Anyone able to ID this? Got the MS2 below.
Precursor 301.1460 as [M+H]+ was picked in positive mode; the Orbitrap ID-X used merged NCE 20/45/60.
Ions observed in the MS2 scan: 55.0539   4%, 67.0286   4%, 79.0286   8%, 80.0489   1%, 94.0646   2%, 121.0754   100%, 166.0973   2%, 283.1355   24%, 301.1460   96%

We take [M+H]+, so the intact neutral weighs 301.1460 - 1.0073 = 300.1387 Da.
Mass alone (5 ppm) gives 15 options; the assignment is C16H17FN4O, error +0.3 ppm, RDBE 10.
Annotated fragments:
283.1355 C16H16FN4+, loss of water (H2O)
79.0286 C4H3N2+, loss of C12H15FN2O
55.0539 C4H7+, loss of C12H11FN4O
Interpreted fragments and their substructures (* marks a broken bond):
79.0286 *c1cc(*)ncn1
55.0539 *CCCC*
Best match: Cc1ccc(NC(=O)c2cc(N3CCCC3)ncn2)cc1F [C16H17FN4O]
